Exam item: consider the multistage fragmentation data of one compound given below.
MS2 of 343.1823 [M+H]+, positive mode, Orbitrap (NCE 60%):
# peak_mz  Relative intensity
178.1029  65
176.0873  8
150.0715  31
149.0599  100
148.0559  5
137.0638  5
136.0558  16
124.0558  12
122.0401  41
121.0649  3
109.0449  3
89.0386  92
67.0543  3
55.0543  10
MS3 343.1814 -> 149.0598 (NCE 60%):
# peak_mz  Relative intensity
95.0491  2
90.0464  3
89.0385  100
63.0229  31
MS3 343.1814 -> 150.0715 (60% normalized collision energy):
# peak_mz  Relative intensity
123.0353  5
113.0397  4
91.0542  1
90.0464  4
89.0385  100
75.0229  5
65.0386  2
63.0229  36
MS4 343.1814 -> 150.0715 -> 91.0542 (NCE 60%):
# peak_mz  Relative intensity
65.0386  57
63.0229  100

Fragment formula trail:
C20H24FN2O2+ -(C11H15FN2)-> C9H9O2+
C20H24FN2O2+ -(C11H15NO2)-> C9H9FN+ -(C2H2FN)-> C7H7+
Q: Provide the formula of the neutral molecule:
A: C20H23FN2O2
Q: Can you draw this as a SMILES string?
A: C(OC)c1ccc(C(=O)NC2CCCN(c3ccccc3F)C2)cc1
